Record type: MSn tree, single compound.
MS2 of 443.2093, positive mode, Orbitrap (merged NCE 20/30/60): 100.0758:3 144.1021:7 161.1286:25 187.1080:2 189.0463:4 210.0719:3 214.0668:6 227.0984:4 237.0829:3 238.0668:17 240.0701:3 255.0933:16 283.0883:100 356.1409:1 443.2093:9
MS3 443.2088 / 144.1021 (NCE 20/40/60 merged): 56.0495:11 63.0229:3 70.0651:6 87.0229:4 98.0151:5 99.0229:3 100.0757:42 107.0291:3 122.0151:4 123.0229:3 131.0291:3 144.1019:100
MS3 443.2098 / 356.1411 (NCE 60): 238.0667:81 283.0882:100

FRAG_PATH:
C23H28FN4O4+, minus C16H14FN3O2 gives C7H14NO2+
C23H28FN4O4+, minus C4H9NO gives C19H19FN3O3+
1. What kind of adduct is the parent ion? [M+H]+
2. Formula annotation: C23H27FN4O4
3. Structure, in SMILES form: Cc1[nH]c(C=C2C(=O)Nc3ccc(F)cc32)c(C)c1C(=O)NCC(O)CN1CCOCC1
